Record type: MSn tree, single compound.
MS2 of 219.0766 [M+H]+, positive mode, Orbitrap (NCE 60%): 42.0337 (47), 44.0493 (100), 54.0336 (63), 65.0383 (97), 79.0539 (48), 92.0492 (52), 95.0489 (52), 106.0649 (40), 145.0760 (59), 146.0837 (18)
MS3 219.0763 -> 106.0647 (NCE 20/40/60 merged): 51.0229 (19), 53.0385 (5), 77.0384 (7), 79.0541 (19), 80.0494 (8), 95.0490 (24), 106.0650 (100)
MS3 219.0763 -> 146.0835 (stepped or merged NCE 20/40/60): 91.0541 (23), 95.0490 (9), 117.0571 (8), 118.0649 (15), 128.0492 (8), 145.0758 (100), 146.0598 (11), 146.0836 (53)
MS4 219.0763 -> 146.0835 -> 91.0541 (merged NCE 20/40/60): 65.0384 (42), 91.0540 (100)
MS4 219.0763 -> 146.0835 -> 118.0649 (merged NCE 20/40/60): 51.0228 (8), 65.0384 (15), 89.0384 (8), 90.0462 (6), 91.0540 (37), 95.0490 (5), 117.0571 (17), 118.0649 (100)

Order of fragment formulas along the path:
C11H11N2O3+ -(C4H3NO3)-> C7H8N+
C11H11N2O3+ -(C2HO3)-> C9H10N2+ -(CH2N)-> C8H8N+
Formula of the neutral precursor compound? C11H10N2O3
Structure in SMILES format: CC1=NN(c2ccc(C(=O)O)cc2)C(=O)C1
